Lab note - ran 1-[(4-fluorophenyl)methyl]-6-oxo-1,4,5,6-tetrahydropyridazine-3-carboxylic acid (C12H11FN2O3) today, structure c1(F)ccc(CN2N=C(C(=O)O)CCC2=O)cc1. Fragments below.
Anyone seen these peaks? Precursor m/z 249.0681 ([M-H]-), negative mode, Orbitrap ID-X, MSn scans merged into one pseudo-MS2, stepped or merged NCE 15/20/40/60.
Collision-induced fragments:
strong (>30%): 95.030 [C6H4F-] 205.077 [C11H10FN2O-]
medium (5-30%): 41.998 [CNO-] 52.019 [C3H2N-] 75.024 [C6H3-] 100.019 [C7H2N-] 150.036 [C8H5FNO-] 178.067 [C10H9FNO-]
weak (<5%): 50.003 [C3N-] 55.019 [C3H3O-] 120.025 [C7H3FN-] 122.041 [C7H5FN-]
